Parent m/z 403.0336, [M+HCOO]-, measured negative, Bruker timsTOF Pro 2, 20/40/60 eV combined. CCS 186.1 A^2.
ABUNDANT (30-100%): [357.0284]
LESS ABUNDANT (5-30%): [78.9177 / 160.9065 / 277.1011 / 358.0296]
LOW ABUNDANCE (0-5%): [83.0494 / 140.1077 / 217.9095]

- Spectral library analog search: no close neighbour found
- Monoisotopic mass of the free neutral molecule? 358.0351
- Provide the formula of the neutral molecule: C14H19BrN2O2S
- Losses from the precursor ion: CH2O2 (formic acid from the adduct) to 357.0284
- Which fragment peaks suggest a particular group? 78.9177 = bromide
- Identify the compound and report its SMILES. CC1(C2CC2)CN(C(=O)NCc2ccc(Br)s2)CCO1
- What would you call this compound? N-[(5-bromothiophen-2-yl)methyl]-2-cyclopropyl-2-methylmorpholine-4-carboxamide
